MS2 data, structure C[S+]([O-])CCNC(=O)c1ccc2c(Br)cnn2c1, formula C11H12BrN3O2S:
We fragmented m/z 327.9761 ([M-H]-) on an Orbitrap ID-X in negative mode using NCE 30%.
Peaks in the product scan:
78.919:100[Br-] 194.956:78[C7H4BrN2-] 41.998:55[CNO-] 237.962:43[C8H5BrN3O-] 263.978:40[C10H7BrN3O-] 63.962:22 76.970:21 250.970:16 62.991:12[CH3OS-] 327.976:10[C11H11BrN3O2S-]
